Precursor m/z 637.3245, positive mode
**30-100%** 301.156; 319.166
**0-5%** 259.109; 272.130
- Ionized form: [2M+H]+
- Neutral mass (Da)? 318.1580
- Determine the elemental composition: C17H22N2O4
- RDB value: 8
- Structural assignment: CC(C)N1CC(C(=O)NCCc2cccc(C(=O)O)c2)CC1=O
- Instrument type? Bruker timsTOF Pro 2
- Energy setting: stepped 20/40/60 eV
- Collision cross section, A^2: 237.5
